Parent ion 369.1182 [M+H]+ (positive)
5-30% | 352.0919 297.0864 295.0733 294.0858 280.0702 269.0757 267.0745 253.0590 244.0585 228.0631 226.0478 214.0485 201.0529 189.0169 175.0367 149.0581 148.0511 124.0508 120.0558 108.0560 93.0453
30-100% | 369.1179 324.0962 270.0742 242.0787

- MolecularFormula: C16H15F3N4O3
- Rings/DBs: 10
- Structure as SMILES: c1cc(OC(F)(F)F)cc(C2CN(c3cnc(C(N)=O)cn3)CCO2)c1
- Instrument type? Bruker timsTOF Pro 2
- Which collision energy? 40 eV
